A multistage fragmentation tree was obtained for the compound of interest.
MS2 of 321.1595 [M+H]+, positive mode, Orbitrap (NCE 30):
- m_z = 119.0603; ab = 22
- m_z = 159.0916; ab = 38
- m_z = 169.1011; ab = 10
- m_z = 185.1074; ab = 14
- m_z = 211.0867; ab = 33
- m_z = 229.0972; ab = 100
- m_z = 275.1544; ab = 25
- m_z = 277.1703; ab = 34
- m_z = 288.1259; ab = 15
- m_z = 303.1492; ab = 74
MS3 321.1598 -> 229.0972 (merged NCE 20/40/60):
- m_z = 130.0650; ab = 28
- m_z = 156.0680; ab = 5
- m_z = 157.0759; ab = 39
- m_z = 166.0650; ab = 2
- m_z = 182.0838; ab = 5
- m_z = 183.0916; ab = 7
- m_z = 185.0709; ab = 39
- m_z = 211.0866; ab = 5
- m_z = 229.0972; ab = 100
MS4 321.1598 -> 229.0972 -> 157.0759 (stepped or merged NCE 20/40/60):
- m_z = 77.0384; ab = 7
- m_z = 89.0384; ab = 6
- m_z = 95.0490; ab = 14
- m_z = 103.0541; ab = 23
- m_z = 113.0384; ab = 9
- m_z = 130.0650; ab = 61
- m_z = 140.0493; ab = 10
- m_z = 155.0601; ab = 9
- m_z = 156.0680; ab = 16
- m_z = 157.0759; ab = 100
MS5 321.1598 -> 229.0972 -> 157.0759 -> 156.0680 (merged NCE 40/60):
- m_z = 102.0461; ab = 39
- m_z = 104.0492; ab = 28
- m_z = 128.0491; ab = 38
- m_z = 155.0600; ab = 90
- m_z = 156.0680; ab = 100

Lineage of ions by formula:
C20H21N2O2+ -(C7H8)-> C13H13N2O2+ -(C3H4O2)-> C10H9N2+ -(H)-> C10H8N2+
{"formula": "C20H20N2O2", "smiles": "Cc1ccc(C2Nc3ccccc3NC3=C2C(=O)OC(C)C3)cc1", "name": "3-methyl-11-(4-methylphenyl)-4,5,10,11-tetrahydropyrano[4,3-b][1,5]benzodiazepin-1(3H)-one"}
